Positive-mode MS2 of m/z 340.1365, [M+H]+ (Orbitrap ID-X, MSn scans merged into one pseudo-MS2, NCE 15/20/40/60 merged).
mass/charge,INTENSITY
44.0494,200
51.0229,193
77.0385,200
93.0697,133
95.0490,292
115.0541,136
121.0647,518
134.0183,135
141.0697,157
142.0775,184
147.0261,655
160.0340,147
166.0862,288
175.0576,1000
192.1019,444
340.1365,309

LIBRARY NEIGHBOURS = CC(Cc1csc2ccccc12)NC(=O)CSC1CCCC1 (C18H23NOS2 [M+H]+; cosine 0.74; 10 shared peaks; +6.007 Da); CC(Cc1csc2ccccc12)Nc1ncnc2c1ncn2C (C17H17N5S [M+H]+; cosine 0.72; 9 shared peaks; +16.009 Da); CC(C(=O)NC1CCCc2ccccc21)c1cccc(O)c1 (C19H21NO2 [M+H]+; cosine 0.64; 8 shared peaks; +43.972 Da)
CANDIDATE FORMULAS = C20H21NO2S (-0.2 ppm), C12H23ClFN5OS (-1.1 ppm), C9H21ClF3N5O3 (+2.1 ppm), C10H22N5O6P (-4.6 ppm); 25 CHNOPSFCl formulas within 5 ppm
FORMULA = C20H21NO2S
FRAGMENTS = 192.1019 C11H14NO2+; 175.0576 C11H11S+; 166.0862 C9H12NO2+; 147.0261 C9H7S+; 121.0647 C8H9O+; 95.0490 C6H7O+; 77.0385 C6H5+; 44.0494 C2H6N+
DIAGNOSTIC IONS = 77.0385 = phenyl
SMILES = CC(Cc1csc2ccccc12)NC(=O)C(C)Oc1ccccc1
NAME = N-[1-(1-benzothiophen-3-yl)propan-2-yl]-2-phenoxypropanamide
